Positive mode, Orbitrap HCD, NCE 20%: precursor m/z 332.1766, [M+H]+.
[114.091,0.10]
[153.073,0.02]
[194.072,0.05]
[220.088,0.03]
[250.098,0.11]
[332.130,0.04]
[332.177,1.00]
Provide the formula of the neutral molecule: C18H22FN3O2
Proposed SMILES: COc1ccc2c(NC3CCOC4(CCCC4)C3)ncnc2c1F
Putative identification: 8-fluoro-7-methoxy-N-{6-oxaspiro[4.5]decan-9-yl}quinazolin-4-amine
